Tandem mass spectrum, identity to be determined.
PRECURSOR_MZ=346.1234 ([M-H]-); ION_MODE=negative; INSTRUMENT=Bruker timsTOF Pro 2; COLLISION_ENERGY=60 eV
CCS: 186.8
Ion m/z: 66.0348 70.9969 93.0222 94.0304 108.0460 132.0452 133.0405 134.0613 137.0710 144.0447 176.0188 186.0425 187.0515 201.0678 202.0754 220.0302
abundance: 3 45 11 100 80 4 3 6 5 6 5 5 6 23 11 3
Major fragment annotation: 137.0710 C7H9N2O-; 108.0460 C6H6NO-; 94.0304 C5H4NO-; 93.0222 C5H3NO-; 66.0348 C4H4N-. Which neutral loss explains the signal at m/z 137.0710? C10H11NO2S. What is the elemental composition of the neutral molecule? C17H21N3O3S. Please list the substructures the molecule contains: amide; pyridine; thiazole. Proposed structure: Cc1nc(C2CCCOC2)sc1C(=O)N(C)Cc1cccc(=O)[nH]1.
